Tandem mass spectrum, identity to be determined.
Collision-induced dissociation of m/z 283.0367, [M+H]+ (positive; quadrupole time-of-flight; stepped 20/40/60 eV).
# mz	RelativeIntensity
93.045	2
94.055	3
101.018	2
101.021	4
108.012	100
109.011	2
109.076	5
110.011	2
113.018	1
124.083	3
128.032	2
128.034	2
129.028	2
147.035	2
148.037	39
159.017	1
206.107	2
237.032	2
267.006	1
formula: C9H9F3N2O3S
smiles: CS(=O)(=O)NCC(=O)Nc1ccc(F)c(F)c1F
